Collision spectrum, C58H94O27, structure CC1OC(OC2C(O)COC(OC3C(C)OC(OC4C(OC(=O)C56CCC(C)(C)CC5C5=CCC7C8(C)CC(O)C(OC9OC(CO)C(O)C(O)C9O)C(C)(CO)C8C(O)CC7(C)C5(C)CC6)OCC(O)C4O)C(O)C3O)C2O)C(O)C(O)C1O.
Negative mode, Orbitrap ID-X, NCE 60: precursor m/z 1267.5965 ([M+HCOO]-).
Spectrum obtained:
above 30% of base peak	71.014, 73.029, 85.029, 113.024
5-30%	87.009, 101.024
